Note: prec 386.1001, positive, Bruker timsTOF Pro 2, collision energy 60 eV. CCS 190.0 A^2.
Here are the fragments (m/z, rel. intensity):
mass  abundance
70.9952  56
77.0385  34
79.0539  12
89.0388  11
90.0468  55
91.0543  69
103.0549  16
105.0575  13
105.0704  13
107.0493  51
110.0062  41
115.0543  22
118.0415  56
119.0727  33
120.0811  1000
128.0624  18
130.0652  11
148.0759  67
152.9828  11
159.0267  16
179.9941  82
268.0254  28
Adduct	[M+H]+
Fragments	179.9941 C8H6NS2+, 120.0811 C8H10N+, 91.0543 C7H7+
Formula	C19H19N3O2S2
Groups	amide; benzene ring; thiophene; thiazole
Smiles	CNC(=O)c1ccc(CN(C)C(=O)Cc2csc(-c3ccsc3)n2)cc1
Name	N-methyl-4-({N-methyl-2-[2-(thiophen-3-yl)-1,3-thiazol-4-yl]acetamido}methyl)benzamide
